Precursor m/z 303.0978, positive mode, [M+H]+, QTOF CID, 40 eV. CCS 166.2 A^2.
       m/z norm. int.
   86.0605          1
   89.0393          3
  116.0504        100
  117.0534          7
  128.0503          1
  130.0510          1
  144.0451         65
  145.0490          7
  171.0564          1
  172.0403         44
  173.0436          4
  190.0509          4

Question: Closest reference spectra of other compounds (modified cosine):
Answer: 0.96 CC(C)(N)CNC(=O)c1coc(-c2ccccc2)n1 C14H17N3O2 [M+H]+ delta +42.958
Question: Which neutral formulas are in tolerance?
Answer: C21H12F2 (-0.6 ppm), C15H14N2O5 (+0.8 ppm), C13H16F2N2O2S (+1.6 ppm), C10H15ClF4N4 (-5.3 ppm), C11H10N8O3 (+9.7 ppm); 52 CHNOPSFCl formulas within 10 ppm
Question: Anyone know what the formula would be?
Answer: C15H14N2O5
Question: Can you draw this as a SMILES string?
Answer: O=C(O)C1CN(C(=O)c2cc(O)nc3ccccc23)CCO1
